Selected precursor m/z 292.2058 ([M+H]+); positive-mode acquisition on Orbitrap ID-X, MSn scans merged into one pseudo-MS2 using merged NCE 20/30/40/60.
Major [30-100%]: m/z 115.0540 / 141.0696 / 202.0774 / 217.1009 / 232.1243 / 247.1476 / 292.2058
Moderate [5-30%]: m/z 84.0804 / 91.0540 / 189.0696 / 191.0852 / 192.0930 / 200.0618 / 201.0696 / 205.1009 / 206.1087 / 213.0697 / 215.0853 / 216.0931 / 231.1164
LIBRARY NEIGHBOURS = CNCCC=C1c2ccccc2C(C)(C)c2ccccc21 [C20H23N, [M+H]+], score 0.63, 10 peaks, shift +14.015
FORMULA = C21H25N
NEUTRAL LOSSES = C2H7N (dimethylamine or ethylamine) to 247.1476
CLASS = Anthracenes
SMILES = CN(C)CCC=C1c2ccccc2C(C)(C)c2ccccc21
NAME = Melitracen
